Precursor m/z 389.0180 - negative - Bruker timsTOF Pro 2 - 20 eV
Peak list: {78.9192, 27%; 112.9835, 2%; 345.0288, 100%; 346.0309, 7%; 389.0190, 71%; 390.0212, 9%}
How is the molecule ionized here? [M-H]-. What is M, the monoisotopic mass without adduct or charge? 390.0249. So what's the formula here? C14H19BrN2O4S. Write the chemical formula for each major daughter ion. 345.0288 C13H18BrN2O2S-; 78.9192 Br-. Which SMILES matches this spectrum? CN(C)C1CCCN(S(=O)(=O)c2cc(Br)cc(C(=O)O)c2)C1.
